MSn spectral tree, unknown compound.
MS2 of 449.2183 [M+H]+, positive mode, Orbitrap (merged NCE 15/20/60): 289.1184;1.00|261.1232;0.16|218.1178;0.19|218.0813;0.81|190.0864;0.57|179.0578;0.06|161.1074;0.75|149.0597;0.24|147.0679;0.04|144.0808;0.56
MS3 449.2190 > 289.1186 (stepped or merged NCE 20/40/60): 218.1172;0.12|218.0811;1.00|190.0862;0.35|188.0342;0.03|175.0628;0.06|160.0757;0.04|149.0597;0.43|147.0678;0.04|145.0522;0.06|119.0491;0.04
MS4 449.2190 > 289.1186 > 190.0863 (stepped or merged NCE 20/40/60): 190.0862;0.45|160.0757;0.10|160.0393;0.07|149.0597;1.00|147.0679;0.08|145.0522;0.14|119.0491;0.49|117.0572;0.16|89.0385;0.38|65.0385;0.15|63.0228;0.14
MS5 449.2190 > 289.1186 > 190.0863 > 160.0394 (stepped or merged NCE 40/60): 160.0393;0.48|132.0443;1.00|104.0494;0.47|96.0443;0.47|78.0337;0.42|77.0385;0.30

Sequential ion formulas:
C25H29N4O4+ -(C10H12N2)-> C15H17N2O4+ -(C4H5NO2)-> C11H12NO2+ -(C2H6)-> C9H6NO2+
1. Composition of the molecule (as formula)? C25H28N4O4
2. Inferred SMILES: c1c(C(=O)NC(C)C(=O)NCCc2c[nH]c3ccccc23)n(C)c2c(OC)ccc(OC)c12
